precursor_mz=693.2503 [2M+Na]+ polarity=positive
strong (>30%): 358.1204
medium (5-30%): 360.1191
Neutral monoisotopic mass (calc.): 335.1304. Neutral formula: C16H21N3O3S. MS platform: Bruker timsTOF Pro 2. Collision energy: 40 eV. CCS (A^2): 252.7.
